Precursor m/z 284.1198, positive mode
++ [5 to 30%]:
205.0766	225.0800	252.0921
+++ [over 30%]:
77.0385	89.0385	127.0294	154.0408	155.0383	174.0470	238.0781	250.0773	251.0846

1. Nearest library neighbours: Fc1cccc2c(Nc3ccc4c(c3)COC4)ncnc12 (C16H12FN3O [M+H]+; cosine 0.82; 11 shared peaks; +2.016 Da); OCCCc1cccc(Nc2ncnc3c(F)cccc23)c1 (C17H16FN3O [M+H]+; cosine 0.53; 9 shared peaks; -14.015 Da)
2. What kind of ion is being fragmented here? [M+H]+
3. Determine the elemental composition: C16H14FN3O
4. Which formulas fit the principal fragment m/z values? 252.0921 C15H11FN3+; 251.0846 C15H10FN3+; 250.0773 C15H9FN3+; 238.0781 C14H9FN3+; 205.0766 C14H9N2+; 127.0294 C8H3N2+; 89.0385 C7H5+; 77.0385 C6H5+
5. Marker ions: 77.0385 = phenyl
6. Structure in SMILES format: COCc1cccc(Nc2ncnc3c(F)cccc23)c1
7. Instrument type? Bruker timsTOF Pro 2
8. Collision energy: 60 eV
9. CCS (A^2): 167.6
